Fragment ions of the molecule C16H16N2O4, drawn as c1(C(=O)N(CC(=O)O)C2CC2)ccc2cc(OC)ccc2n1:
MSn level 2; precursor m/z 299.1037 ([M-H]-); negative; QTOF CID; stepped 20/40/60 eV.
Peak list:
- high [> 30 %]: 183.0560
- mid [5–30 %]: 157.0530,170.0607,212.0952,172.0767,197.0720,182.0485,227.1192,299.1028
- low [≤ 5 %]: 211.0878,240.0893
